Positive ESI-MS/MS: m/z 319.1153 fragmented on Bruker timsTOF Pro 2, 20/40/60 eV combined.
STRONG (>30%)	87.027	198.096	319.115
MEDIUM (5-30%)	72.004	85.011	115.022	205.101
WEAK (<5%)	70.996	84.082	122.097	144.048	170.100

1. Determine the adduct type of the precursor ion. [M+H]+
2. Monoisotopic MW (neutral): 318.1072
3. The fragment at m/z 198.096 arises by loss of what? C3H7NO2S
4. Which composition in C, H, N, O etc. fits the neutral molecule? C13H22N2O3S2
5. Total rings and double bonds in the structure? 4
6. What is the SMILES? C1(SC)(C(=O)N2CCCC(N3CCCS3(=O)=O)C2)CC1
7. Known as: 2-{1-[1-(methylsulfanyl)cyclopropanecarbonyl]piperidin-3-yl}-1lambda6,2-thiazolidine-1,1-dione
